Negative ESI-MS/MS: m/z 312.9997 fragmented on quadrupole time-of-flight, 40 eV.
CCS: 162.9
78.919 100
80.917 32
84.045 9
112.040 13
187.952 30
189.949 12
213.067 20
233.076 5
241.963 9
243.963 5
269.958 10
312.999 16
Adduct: [M-H]-
Formula: C12H12BrFN2O2
Precursor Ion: C12H11BrFN2O2-
Neutral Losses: BrH (hydrogen bromide) to 233.076
Smiles: CN1CC(C(=O)Nc2ccc(F)c(Br)c2)CC1=O
Name: N-(3-bromo-4-fluorophenyl)-1-methyl-5-oxopyrrolidine-3-carboxamide
